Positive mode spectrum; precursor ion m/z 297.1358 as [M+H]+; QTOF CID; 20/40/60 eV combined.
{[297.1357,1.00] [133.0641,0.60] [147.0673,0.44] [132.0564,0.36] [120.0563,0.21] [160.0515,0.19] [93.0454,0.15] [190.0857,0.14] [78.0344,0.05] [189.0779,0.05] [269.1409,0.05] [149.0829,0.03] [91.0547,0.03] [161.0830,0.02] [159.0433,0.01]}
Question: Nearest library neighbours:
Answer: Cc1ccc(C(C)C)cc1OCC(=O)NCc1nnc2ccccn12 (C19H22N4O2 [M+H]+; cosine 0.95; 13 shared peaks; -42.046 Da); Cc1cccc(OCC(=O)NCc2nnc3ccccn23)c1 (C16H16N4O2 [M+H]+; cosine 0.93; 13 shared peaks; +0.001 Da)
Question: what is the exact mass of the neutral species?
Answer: 296.1273
Question: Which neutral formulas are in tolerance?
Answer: C16H16N4O2 (+4.0 ppm), C13H26ClO3P (-7.7 ppm), C14H26Cl2O2 (-8.3 ppm), C13H17F5N2 (-9.0 ppm); 30 CHNOPSFCl formulas within 10 ppm
Question: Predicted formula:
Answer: C16H16N4O2
Question: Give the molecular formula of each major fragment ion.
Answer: 269.1409 C15H17N4O+, 189.0779 C9H9N4O+, 160.0515 C8H6N3O+, 149.0829 C7H9N4+, 147.0673 C7H7N4+, 133.0641 C9H9O+, 132.0564 C7H6N3+, 120.0563 C6H6N3+
Question: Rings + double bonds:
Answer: 11
Question: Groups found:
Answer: amide, benzene ring, pyridine
Question: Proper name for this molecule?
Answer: 2-(2-methylphenoxy)-N-({[1,2,4]triazolo[4,3-a]pyridin-3-yl}methyl)acetamide
Question: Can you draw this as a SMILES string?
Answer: Cc1ccccc1OCC(=O)NCc1nnc2ccccn12
